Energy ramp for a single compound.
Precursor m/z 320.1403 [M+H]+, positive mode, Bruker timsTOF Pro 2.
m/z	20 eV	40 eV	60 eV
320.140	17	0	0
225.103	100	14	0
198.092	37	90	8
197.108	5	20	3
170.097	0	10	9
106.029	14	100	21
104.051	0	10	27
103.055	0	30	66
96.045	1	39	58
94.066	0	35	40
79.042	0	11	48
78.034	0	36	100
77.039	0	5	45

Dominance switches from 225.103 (C14H13N2O+) to 78.034 (C5H4N+) across the collision energy range.
For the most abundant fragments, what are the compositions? 225.103 C14H13N2O+, 198.092 C13H12NO+, 197.108 C13H13N2+, 170.097 C12H12N+, 106.029 C6H4NO+, 104.051 C7H6N+, 103.055 C8H7+, 96.045 C5H6NO+
What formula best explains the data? C19H17N3O2
Predicted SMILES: O=C(NC(Cn1ccccc1=O)c1ccccc1)c1ccncc1
